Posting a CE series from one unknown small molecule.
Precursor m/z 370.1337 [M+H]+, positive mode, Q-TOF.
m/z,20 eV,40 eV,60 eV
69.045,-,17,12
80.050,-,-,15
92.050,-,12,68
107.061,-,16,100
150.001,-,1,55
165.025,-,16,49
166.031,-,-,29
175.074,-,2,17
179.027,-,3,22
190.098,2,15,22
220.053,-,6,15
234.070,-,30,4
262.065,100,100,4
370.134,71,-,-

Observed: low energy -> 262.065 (C12H12N3O2S+) base peak; high energy -> 107.061 (C6H7N2+) base peak.
Question: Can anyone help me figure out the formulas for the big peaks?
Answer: 262.065 C12H12N3O2S+, 234.070 C11H12N3OS+, 220.053 C10H10N3OS+, 190.098 C10H12N3O+, 179.027 C8H7N2OS+, 166.031 C8H8NOS+, 165.025 C6H5N4S+, 107.061 C6H7N2+
Question: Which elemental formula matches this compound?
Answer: C18H19N5O2S
Question: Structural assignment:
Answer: COc1ccc(-n2c(C)nnc2SCC(=O)NCc2cccnc2)cc1
